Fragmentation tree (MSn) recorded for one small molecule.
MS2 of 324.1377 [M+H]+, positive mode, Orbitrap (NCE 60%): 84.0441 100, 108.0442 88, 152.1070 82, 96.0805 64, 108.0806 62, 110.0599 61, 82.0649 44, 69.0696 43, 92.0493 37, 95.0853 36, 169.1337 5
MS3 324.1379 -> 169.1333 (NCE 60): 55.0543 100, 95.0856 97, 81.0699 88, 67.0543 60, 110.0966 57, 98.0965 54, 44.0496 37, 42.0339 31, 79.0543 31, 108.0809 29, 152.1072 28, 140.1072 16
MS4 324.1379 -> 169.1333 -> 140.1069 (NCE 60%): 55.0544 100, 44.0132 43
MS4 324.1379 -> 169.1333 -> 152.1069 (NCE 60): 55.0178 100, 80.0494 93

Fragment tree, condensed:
C15H22N3O3S+ -(C6H5NO2S)-> C9H17N2O+ -(CH3N)-> C8H14NO+
C15H22N3O3S+ -(C6H5NO2S)-> C9H17N2O+ -(H3N)-> C9H14NO+
- Candidate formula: C15H21N3O3S
- State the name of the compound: rac-(1R,2S)-2-(piperidin-4-yl)-N-[(pyridin-2-yl)methanesulfonyl]cyclopropane-1-carboxamide
- Canonical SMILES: c1cccc(CS(=O)(=O)NC(=O)C2CC2C2CCNCC2)n1
